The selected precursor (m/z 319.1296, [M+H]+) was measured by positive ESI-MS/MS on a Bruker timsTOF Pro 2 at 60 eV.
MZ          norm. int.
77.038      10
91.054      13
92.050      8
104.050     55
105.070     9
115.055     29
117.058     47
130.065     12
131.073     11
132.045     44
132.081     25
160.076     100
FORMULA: C16H18N2O5
GROUPS: carboxylic acid, amide, lactam, benzene ring
SMILES: O=C(NC1CCOC1C(=O)O)c1cccc(N2CCCC2=O)c1
NAME: rac-(2R,3S)-3-[3-(2-oxopyrrolidin-1-yl)benzamido]oxolane-2-carboxylic acid
